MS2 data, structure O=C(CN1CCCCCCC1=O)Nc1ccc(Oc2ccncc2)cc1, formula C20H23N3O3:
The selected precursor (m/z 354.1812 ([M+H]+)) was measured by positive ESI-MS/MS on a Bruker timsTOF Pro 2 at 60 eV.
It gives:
# Tall [over 30%]
213.0663 199.0870 187.0869 112.1124 96.0448 79.0416
# Medium [5 to 30%]
197.0709 186.0789 159.0917 140.1073 109.0524 96.0810
